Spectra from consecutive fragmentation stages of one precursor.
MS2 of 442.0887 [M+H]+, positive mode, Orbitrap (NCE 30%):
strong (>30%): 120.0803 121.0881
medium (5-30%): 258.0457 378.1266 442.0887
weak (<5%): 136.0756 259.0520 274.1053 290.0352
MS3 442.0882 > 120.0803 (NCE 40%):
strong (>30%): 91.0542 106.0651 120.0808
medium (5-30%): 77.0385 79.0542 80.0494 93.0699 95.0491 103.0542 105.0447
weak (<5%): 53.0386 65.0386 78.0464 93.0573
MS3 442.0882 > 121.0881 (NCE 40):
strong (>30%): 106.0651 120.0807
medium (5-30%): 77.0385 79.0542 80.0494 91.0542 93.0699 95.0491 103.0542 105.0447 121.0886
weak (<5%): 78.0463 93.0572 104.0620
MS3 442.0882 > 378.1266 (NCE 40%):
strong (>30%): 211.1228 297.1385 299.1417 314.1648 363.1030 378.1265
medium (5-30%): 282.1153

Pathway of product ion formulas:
C21H20N3O4S2+ -(C13H10N2O4S2)-> C8H10N+
C21H20N3O4S2+ -(C13H9N2O4S2)-> C8H11N+
C21H20N3O4S2+ -(O2S)-> C21H20N3O2S+
FORMULA: C21H19N3O4S2
SMILES: Cc1ccc(C)c(NS(=O)(=O)c2ccc(NC3=NS(=O)(=O)c4ccccc43)cc2)c1
